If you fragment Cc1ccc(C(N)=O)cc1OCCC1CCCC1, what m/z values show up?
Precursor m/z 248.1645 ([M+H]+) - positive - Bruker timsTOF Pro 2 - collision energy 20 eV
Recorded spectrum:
(91.055,21) "C7H7+" | (97.102,245) "C7H13+" | (109.065,1000) "C7H9O+" | (135.045,23) "C8H7O2+" | (152.071,163) "C8H10NO2+" | (205.159,130) "C14H21O+" | (231.138,67) "C15H19O2+" | (248.165,768) "C15H22NO2+"
CCS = 170.7
